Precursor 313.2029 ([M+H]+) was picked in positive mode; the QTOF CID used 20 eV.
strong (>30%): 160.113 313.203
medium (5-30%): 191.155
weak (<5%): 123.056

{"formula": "C18H24N4O", "rdbe": "9", "groups": "amide; aniline nitrogen; benzene ring; piperidine; pyrazole", "smiles": "CN(C(=O)Cc1ccn(C)n1)C1CCCN(c2ccccc2)C1", "name": "N-methyl-2-(1-methyl-1H-pyrazol-3-yl)-N-(1-phenylpiperidin-3-yl)acetamide"}
